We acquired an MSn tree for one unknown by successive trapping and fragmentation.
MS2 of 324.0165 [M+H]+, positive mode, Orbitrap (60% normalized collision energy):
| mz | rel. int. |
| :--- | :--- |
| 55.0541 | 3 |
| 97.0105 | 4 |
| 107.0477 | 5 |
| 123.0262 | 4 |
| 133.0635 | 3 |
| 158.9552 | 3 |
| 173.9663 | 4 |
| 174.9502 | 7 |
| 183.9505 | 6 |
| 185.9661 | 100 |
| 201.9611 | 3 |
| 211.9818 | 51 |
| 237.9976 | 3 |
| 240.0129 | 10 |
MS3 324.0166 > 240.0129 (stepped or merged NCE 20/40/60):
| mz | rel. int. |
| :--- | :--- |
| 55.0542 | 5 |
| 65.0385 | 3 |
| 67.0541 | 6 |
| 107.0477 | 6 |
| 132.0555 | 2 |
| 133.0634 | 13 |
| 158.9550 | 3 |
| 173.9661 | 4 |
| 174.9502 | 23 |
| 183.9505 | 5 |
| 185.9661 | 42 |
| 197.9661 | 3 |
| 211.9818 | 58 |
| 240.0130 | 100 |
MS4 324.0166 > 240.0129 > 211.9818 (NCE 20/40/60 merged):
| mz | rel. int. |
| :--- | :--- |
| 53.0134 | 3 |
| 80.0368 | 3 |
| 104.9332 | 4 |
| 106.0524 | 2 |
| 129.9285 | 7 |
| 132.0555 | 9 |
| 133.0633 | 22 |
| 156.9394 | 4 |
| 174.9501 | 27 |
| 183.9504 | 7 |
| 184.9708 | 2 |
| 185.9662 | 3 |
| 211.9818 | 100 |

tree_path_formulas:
C13H15BrN3S+ -(C4H4S)-> C9H11BrN3+ -(C2H4)-> C7H7BrN3+
What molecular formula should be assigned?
C13H14BrN3S
SMILES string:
N1(c2ncc(Br)cn2)CCC(c2ccsc2)CC1
